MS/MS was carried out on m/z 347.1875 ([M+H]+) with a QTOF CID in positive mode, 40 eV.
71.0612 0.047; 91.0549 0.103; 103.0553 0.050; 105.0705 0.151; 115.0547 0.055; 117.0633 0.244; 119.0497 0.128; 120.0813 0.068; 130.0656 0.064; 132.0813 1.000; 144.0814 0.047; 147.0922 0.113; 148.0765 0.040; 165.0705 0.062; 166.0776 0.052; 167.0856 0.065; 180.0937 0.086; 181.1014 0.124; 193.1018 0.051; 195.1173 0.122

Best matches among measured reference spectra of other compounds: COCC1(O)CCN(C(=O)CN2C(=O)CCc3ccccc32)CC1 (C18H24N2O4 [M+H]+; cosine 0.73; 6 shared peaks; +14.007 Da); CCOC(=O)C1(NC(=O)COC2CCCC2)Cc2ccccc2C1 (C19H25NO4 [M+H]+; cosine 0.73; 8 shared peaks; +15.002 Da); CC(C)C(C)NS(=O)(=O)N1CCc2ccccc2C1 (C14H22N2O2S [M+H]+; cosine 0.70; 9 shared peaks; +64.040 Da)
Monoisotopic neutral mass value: 346.1794
Chemical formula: C21H22N4O
Major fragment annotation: 147.0922 C9H11N2+, 132.0813 C9H10N+, 119.0497 C8H7O+, 105.0705 C8H9+, 91.0549 C7H7+
Deduced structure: NC1CN(C(=O)c2ccc(Cn3ccnc3)cc2)CC1c1ccccc1
What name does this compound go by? (3S,4R)-1-{4-[(1H-imidazol-1-yl)methyl]benzoyl}-4-phenylpyrrolidin-3-amine
